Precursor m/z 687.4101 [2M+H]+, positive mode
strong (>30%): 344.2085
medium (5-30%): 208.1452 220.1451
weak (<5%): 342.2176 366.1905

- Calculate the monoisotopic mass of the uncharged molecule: 343.2008
- Neutral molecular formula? C18H25N5O2
- Best-matching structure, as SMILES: CCN1C(=O)CCC(CNC(=O)c2[nH]ccc2C)C1c1cnn(C)c1
- MS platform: Bruker timsTOF Pro 2
- Which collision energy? 20 eV
- Collision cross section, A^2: 272.6
